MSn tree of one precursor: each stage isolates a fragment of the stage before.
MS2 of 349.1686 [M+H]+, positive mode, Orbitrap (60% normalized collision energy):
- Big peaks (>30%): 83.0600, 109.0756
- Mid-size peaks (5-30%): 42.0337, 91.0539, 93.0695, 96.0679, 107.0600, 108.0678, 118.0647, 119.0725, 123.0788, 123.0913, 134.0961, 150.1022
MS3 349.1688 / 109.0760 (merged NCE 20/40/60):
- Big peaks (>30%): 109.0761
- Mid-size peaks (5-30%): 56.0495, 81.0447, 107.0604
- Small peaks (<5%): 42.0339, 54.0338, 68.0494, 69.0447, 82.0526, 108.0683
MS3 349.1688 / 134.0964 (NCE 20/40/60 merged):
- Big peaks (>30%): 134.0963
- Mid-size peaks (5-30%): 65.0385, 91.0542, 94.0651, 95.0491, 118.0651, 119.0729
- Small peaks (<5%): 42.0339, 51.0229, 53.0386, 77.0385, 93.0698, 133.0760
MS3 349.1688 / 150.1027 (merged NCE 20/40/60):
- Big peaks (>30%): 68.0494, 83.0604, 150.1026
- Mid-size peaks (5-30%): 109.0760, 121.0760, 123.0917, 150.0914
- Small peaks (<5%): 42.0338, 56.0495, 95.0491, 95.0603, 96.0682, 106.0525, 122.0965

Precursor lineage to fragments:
C17H25N4O2S+, minus C11H16N2O2S gives C6H9N2+
C17H25N4O2S+, minus C8H13N3O2S gives C9H12N+
C17H25N4O2S+, minus C9H13NO2S gives C8H12N3+
1. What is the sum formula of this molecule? C17H24N4O2S
2. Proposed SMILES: Cc1ccc(S(=O)(=O)N2CCC(c3nccn3C)C2)cc1N(C)C
3. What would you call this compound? N,N,2-trimethyl-5-{[3-(1-methyl-1H-imidazol-2-yl)pyrrolidin-1-yl]sulfonyl}aniline
